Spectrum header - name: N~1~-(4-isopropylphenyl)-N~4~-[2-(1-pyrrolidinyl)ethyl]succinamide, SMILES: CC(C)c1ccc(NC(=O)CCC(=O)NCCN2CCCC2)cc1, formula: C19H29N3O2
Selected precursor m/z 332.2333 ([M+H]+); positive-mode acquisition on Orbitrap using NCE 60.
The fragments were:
- +++, > 30 %: 98.0959 126.0544
- ++, 5–30 %: 44.0493 55.0175 55.0539 56.0492 98.0596 176.0702 243.1488
- +, ≤ 5 %: 70.0647 72.0803 148.0752 172.1119 201.1016
